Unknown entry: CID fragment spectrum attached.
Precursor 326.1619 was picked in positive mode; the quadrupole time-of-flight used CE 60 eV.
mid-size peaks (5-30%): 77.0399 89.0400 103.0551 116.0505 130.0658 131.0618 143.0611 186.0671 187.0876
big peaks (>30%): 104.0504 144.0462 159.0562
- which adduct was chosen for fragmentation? [M+H]+
- Neutral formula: C17H19N5O2
- Compound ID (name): 1-cyclopropyl-4-[5-methyl-2-(4H-1,2,4-triazol-4-yl)benzoyl]piperazin-2-one
- Annotated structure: Cc1ccc(-n2cnnc2)c(C(=O)N2CCN(C3CC3)C(=O)C2)c1
